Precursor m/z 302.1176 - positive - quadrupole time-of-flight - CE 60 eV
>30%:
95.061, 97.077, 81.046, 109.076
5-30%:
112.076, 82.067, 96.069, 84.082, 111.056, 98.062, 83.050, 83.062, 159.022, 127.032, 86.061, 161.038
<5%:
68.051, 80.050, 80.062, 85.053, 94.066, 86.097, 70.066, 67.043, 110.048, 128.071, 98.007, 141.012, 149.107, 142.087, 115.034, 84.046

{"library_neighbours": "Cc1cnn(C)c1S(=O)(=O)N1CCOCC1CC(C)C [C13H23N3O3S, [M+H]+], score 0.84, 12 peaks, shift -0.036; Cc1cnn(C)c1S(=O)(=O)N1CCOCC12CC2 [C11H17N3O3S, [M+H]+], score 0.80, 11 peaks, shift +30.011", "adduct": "[M+H]+", "neutral_mass": "301.1096", "formula": "C12H19N3O4S", "precursor_ion": "C12H20N3O4S+", "fragments": "112.076 C6H10NO+, 97.077 C5H9N2+, 95.061 C5H7N2+, 82.067 C5H8N+, 81.046 C4H5N2+", "smiles": "Cc1cnn(C)c1S(=O)(=O)N1CCOC2COCCC21"}
